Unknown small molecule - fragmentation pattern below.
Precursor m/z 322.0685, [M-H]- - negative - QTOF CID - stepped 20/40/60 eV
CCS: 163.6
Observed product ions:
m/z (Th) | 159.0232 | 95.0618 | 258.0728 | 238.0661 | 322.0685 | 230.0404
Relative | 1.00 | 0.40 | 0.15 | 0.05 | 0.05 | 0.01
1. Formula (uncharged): C11H15F2N3O4S
2. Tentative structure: CCn1cc(S(=O)(=O)N2CCC(C(=O)O)C(F)(F)C2)cn1
3. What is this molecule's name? 1-[(1-ethyl-1H-pyrazol-4-yl)sulfonyl]-3,3-difluoropiperidine-4-carboxylic acid
